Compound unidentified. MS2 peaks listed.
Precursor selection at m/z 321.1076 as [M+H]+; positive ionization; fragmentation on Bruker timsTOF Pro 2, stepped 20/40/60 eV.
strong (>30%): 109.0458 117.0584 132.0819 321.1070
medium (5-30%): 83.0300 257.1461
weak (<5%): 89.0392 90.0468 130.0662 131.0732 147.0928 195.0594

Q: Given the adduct [M+H]+, what is the neutral mass? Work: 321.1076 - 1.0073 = 320.1003 Da.
A 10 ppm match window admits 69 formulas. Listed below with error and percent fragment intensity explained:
C9H17FN8S2 +0.5 ppm, 98%
C13H18F2N2O3S -0.9 ppm, 100%
C14H11F3N6 +1.9 ppm, 98%
C7H19F2N6O2PS +2.3 ppm, 100%
C16H17FN2O2S +2.6 ppm, 100%
C13H18F2N2O3S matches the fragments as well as C16H17FN2O2S; still, the formula is C16H17FN2O2S (+2.6 ppm, RDBE 9).
Identify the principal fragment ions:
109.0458 C7H6F+, loss of C9H12N2O2S; fluorobenzyl
90.0468 C7H6+, loss of C9H12FN2O2S
Substructure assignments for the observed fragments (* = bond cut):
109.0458 *Cc1cccc(F)c1
90.0468 *Cc1cccc(*)c1
The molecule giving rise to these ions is O=S(=O)(Cc1cccc(F)c1)NCC1(c2ccccn2)CC1 (C16H17FN2O2S).
